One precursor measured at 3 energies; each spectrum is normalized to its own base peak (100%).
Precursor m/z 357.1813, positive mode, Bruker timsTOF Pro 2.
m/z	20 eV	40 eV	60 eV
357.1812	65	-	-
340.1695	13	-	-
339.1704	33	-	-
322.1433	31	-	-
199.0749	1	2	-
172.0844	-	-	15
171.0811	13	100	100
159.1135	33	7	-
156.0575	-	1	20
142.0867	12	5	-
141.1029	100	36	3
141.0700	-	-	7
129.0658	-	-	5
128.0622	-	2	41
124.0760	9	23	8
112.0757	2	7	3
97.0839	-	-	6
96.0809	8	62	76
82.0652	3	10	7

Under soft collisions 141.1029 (C7H13N2O+) leads; under hard collisions 171.0811 (C12H11O+) leads.
Adduct	[M+H]+
Fragments	339.1704 C20H23N2O3+; 322.1433 C20H20NO3+; 171.0811 C12H11O+; 159.1135 C7H15N2O2+; 156.0575 C11H8O+; 142.0867 C7H12NO2+; 141.1029 C7H13N2O+; 128.0622 C10H8+
Formula	C20H24N2O4
Smiles	C1(O)(CC(N)=O)CCCN(C(=O)Cc2cccc3ccc(OC)cc23)C1
